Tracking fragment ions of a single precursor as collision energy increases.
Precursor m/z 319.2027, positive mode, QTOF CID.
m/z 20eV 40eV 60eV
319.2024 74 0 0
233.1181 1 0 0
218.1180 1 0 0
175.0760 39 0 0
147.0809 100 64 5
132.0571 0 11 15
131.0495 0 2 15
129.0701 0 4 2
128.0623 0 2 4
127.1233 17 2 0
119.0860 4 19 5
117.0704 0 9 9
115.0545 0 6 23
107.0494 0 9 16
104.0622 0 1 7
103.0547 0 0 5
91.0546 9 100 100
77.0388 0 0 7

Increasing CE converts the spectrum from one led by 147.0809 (C10H11O+) to one led by 91.0546 (C7H7+).
Question: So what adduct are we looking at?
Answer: [M+H]+
Question: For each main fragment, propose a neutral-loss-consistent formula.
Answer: 175.0760 C11H11O2+, 147.0809 C10H11O+, 132.0571 C9H8O+, 131.0495 C9H7O+, 127.1233 C7H15N2+, 119.0860 C9H11+, 115.0545 C9H7+, 107.0494 C7H7O+
Question: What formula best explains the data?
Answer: C18H26N2O3
Question: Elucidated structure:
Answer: N1(C(=O)C2(c3ccccc3OC)CC2)CCN(CC(C)O)CC1
